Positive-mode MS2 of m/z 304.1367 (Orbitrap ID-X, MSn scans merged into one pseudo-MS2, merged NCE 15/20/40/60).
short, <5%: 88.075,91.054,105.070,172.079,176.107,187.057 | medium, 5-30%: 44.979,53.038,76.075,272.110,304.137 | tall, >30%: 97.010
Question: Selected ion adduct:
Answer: [M+H]+
Question: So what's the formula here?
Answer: C17H21NO2S
Question: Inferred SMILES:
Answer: COCCN(Cc1ccsc1)C(=O)CCc1ccccc1
